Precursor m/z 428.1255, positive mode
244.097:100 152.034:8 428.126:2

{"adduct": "[M+H]+", "formula": "C23H22ClNO5", "smiles": "C1(=O)C2C3C=CC(C4CC34)C2C(=O)N1CCC(=O)OC(C)C(=O)c1cccc(Cl)c1", "instrument": "Orbitrap ID-X", "collision_energy": "NCE 15%"}
